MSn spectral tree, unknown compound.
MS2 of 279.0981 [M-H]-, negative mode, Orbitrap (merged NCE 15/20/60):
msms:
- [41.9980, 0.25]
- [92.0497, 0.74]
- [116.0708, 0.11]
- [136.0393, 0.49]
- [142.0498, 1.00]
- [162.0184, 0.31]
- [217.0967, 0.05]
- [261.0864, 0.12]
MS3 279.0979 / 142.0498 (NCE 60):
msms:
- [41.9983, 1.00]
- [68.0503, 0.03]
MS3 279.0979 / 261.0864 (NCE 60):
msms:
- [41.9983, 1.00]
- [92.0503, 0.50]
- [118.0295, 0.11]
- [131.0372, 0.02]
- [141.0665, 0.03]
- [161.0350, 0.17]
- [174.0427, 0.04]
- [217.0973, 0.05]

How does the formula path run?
C13H15N2O5-, minus C7H7NO2 gives C6H8NO3-
C13H15N2O5-, minus H2O gives C13H13N2O4-
Q: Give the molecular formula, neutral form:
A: C13H16N2O5
Q: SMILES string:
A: CC(C)C(NC(=O)Nc1ccccc1C(=O)O)C(=O)O
